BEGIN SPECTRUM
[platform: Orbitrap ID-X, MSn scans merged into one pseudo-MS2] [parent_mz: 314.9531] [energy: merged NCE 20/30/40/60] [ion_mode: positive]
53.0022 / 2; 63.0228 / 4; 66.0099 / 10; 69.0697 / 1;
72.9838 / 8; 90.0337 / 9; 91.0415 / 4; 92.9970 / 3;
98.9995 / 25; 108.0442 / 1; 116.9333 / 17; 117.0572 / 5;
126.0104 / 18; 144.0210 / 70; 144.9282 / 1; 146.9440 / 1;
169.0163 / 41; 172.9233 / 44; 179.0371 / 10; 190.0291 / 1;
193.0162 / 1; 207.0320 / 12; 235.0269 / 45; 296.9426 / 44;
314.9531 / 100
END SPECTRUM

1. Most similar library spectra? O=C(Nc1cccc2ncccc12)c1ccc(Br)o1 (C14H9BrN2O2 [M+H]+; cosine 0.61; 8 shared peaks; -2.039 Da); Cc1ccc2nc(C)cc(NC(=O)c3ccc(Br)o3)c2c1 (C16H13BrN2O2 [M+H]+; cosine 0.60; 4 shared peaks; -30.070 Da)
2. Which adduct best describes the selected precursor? [M+H]+
3. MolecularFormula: C11H8BrClN2O2
4. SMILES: Cc1nc(NC(=O)c2ccc(Br)o2)ccc1Cl
